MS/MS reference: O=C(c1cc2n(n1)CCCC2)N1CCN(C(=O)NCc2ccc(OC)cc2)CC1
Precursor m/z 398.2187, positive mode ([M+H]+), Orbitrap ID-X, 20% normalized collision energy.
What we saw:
121.0647=1.00 C8H9O+
235.1554=0.11 C12H19N4O+
269.1287=0.06
355.2126=0.06
398.2186=0.06 C21H28N5O3+
